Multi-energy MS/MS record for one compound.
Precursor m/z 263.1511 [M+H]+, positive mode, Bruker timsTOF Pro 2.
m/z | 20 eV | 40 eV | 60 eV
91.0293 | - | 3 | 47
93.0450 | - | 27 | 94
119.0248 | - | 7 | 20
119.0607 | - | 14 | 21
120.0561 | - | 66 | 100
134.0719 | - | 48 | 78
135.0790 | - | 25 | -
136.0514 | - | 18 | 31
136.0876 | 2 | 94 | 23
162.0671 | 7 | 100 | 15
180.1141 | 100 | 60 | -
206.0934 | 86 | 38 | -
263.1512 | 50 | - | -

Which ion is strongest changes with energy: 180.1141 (C9H14N3O+) at the low end, 120.0561 (C6H6N3+) at the high end.
1. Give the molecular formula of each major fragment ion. 206.0934 C10H12N3O2+; 180.1141 C9H14N3O+; 162.0671 C8H8N3O+; 136.0876 C7H10N3+; 136.0514 C6H6N3O+; 134.0719 C7H8N3+; 120.0561 C6H6N3+; 119.0607 C7H7N2+
2. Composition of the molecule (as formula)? C13H18N4O2
3. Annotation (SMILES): O=C(Nc1cccnc1N1CCOCC1)NC1CC1
4. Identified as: 3-cyclopropyl-1-[2-(morpholin-4-yl)pyridin-3-yl]urea
